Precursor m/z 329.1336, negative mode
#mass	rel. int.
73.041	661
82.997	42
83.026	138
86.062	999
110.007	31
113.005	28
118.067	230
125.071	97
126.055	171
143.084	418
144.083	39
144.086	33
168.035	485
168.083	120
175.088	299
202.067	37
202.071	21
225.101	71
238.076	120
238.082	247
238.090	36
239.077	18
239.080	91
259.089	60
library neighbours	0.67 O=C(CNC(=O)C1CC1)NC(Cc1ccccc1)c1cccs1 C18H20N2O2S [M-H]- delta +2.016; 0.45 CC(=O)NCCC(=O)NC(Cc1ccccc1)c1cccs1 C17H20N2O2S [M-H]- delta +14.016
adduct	[M-H]-
neutral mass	330.1402
candidate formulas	C13H25F2O5P (+0.3 ppm), C10H24ClFN6OS (+1.2 ppm), C18H22N2O2S (+2.1 ppm), C10H27ClN6S2 (-5.6 ppm), C14H28ClFO3S (-7.0 ppm); 58 CHNOPSFCl formulas within 10 ppm
formula	C18H22N2O2S
precursor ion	C18H21N2O2S-
fragments	175.088 C10H11N2O-; 168.035 C7H8N2OS-; 143.084 C6H11N2O2-; 126.055 C6H8NO2-; 118.067 C8H8N-; 86.062 C4H8NO-; 83.026 C3H3N2O-; 73.041 C2H5N2O-
smiles	c1csc(C(Cc2ccccc2)NC(=O)CNC(=O)CCC)c1
instrument	Bruker timsTOF Pro 2
collision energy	40 eV
ccs	183.3
